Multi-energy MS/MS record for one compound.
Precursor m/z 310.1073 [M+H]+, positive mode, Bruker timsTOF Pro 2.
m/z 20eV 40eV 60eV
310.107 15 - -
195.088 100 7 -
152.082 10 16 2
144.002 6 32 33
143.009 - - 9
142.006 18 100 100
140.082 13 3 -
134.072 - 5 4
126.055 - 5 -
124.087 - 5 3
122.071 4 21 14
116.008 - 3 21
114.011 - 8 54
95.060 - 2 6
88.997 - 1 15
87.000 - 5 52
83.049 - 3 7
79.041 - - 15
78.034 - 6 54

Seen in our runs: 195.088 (C8H11N4O2+) tops the low-energy scan, 142.006 (C6H5ClNO+) tops the high-energy scan.
{"formula": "C13H16ClN5O2", "smiles": "Cn1cc(Cl)cc1C(=O)NCC1CCOC1c1ncn[nH]1"}
